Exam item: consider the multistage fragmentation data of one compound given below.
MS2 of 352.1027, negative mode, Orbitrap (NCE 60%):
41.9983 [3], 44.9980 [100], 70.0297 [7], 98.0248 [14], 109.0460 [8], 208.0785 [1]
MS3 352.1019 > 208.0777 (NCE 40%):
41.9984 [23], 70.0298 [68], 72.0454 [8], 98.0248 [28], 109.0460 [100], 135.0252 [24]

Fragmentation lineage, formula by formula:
C17H19FNO4S- -(C6H8O2S)-> C11H11FNO2-
1. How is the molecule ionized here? [M+HCOO]-
2. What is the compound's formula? C16H18FNO2S
3. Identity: 2-(4-fluorophenyl)-N-{2-hydroxy-2-[(thiophen-3-yl)methyl]propyl}acetamide
4. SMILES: CC(O)(CNC(=O)Cc1ccc(F)cc1)Cc1ccsc1
